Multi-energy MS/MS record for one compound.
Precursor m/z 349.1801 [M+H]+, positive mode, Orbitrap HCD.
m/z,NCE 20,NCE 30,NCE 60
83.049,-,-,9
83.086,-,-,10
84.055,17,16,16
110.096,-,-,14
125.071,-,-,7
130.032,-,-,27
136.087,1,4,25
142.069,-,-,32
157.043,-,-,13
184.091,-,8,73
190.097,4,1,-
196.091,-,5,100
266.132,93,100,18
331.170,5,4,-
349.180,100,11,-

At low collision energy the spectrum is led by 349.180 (C16H25N6OS+); at high energy, 196.091 (C9H14N3S+) takes over.
- Label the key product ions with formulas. 266.132 C13H20N3OS+, 196.091 C9H14N3S+, 184.091 C8H14N3S+, 136.087 C7H10N3+, 84.055 C3H6N3+, 83.086 C6H11+
- Anyone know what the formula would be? C16H24N6OS
- Deduced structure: Cn1ncnc1C1(O)CCN(c2nc(C3CCCCC3)ns2)CC1
